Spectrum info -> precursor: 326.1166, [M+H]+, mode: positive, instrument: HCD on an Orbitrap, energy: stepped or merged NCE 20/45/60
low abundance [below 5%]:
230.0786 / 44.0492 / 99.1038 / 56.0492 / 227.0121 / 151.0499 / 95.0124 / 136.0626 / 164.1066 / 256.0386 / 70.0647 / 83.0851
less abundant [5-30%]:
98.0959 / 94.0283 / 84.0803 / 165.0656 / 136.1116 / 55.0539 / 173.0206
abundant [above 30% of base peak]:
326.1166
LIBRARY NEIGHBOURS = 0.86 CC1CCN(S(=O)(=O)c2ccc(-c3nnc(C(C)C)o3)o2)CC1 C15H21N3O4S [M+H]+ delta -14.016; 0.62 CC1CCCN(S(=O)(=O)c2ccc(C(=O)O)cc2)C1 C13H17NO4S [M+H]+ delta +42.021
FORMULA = C14H19N3O4S
FRAGMENTS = 165.0656 C8H9N2O2+; 98.0959 C6H12N+; 84.0803 C5H10N+
DIAGNOSTIC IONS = 84.0803 = tetrahydropyridinium (piperidine type)
RDBE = 7
SMILES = CCc1nnc(-c2ccc(S(=O)(=O)N3CCCC(C)C3)o2)o1
NAME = 1-{[5-(5-ETHYL-1,3,4-OXADIAZOL-2-YL)FURAN-2-YL]SULFONYL}-3-METHYLPIPERIDINE
